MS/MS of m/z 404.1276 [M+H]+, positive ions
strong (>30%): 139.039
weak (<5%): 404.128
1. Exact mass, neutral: 403.1202
2. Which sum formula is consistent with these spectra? C19H21N3O5S
3. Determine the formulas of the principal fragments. 139.039 C7H7O3+
4. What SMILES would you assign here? CCCc1cnc2c(c1SCc1ccc(C(=O)OC)o1)c(=O)n(C)c(=O)n2C
5. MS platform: Orbitrap ID-X
6. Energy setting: NCE 15%
